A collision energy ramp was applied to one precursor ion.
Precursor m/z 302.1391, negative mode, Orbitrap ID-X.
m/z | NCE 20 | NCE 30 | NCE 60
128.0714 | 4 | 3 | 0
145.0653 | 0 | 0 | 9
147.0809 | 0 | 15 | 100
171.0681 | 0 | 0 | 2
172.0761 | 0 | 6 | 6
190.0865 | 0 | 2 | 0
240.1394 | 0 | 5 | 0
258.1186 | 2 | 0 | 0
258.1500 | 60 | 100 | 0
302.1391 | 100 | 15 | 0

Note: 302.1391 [C17H20NO4-] is the top peak at low CE, replaced by 147.0809 [C10H11O-] once the energy is high.
- Ion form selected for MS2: [M-H]-
- Main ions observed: 258.1500 C16H20NO2-; 147.0809 C10H11O-
- Which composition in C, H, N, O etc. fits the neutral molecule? C17H21NO4
- SMILES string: Cc1cc2c(cc1C)OC(C(=O)N1CCCC(C(=O)O)C1)C2
